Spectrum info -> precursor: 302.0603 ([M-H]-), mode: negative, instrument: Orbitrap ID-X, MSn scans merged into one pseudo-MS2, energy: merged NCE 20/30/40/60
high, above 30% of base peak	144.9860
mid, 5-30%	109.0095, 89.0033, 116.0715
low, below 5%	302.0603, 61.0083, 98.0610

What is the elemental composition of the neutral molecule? C13H15ClFNO4. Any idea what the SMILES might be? CN(CCCC(=O)O)C(=O)COc1ccc(F)cc1Cl.
